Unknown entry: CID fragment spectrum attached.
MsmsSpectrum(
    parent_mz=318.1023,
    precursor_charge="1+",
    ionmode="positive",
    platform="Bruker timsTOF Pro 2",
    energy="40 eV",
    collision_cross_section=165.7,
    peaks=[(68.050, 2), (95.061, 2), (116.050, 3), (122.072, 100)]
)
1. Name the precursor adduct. [M+H]+
2. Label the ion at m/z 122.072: C6H8N3+
3. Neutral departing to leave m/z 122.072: C8H8N2O2S
4. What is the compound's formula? C14H15N5O2S
5. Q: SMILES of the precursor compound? Cc1cccc(S(=O)(=O)NC2CCCn3ncnc32)c1C#N
